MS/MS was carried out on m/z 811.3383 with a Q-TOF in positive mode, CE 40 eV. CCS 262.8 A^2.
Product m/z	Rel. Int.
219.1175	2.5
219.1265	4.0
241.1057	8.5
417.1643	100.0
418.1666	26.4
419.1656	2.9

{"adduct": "[2M+Na]+", "neutral_mass": "394.1753", "formula": "C20H22N6O3", "fragments": "241.1057 C11H14N4NaO+", "groups": "amide; methoxy; tertiary amine; benzene ring; piperazine", "name": "2-(4-{[3-(4-methoxyphenyl)-1,2,4-oxadiazol-5-yl]methyl}piperazine-1-carbonyl)-5-methylpyrazine", "smiles": "COc1ccc(-c2noc(CN3CCN(C(=O)c4cnc(C)cn4)CC3)n2)cc1"}
